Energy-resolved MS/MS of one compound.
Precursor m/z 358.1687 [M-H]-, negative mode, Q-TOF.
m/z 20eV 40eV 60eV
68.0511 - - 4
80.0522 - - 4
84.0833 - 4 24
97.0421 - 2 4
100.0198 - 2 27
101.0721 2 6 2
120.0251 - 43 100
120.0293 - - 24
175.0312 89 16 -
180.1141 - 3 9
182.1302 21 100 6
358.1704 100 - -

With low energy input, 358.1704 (C18H21FN5O2-) is the prominent product ion; with high energy input, 120.0251 (C7H3FN-) is.
Which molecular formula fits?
C18H22FN5O2
SMILES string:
CC(C)N1C(=O)NC2CN(C(=O)NCc3ccc(C#N)c(F)c3)CCC21
